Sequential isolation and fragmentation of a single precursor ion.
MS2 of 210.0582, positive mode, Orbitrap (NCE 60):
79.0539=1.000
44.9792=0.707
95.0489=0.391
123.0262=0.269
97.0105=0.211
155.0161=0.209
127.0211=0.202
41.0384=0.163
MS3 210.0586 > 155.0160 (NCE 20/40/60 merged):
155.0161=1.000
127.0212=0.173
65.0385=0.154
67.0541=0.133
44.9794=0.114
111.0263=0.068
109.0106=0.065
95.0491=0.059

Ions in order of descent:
C10H12NO2S+ -(C3H5N)-> C7H7O2S+
{"adduct": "[M+H]+", "formula": "C10H11NO2S", "smiles": "O=C(O)c1cc2c(s1)CN(C1CC1)C2"}
